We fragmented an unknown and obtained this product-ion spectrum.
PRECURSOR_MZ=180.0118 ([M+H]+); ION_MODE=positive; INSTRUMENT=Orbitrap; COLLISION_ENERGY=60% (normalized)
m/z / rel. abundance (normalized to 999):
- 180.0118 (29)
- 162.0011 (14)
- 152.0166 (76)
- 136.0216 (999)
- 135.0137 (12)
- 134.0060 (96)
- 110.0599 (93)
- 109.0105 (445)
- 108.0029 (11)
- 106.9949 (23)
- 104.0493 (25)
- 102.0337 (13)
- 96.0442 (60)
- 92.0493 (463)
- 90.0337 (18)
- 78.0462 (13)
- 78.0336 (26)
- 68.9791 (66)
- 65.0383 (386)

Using [M+H]+, the arithmetic 180.0118 - 1.0073 gives 179.0045 Da for M.
Only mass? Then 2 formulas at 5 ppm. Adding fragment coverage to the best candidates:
C8H5NO2S +2.4 ppm, 97%
C5H6FNO3S -4.0 ppm, 19%
With C8H5NO2S, the peak at m/z 136.0216 becomes C7H6NS+; with C5H6FNO3S it stays unassigned.
Assigned: C8H5NO2S; ppm error +2.4; rings + double bonds 7.
Main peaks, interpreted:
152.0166 C7H6NOS+, loss of carbon monoxide (CO)
136.0216 C7H6NS+, loss of carbon dioxide (CO2)
134.0060 C7H4NS+, loss of formic acid (or H2O + CO) (CH2O2)
Which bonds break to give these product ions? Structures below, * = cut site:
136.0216 *c1cc2cccnc2s1
134.0060 *c1cc2cccnc2s1
Final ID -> OC(=O)c1cc2cccnc2s1 | C8H5NO2S
Isomeric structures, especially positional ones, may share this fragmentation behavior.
